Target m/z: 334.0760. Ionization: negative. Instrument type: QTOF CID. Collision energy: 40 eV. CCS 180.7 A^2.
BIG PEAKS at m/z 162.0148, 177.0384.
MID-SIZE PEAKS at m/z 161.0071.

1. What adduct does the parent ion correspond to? [M-H]-
2. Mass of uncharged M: 335.0827
3. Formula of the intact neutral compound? C16H17NO5S
4. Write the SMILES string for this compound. COc1ccc2sc(C(=O)N3CCOC(C(=O)O)C3)c(C)c2c1
